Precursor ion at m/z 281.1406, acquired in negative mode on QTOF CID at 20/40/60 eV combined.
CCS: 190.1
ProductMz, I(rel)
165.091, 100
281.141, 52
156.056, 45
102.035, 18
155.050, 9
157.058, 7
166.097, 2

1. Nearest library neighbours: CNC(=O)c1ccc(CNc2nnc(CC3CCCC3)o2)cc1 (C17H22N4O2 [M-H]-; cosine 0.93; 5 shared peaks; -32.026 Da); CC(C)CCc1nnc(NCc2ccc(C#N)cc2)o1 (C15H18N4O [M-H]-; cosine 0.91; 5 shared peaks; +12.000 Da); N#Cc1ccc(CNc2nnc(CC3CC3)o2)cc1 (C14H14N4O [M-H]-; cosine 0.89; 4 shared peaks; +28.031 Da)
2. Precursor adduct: [M-H]-
3. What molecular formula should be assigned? C16H18N4O
4. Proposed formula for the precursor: C16H17N4O-
5. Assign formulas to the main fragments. 165.091 C8H11N3O-, 156.056 C9H6N3-, 102.035 C7H4N-
6. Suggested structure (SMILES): N#Cc1cccc(CNc2nnc(C3CCCCC3)o2)c1
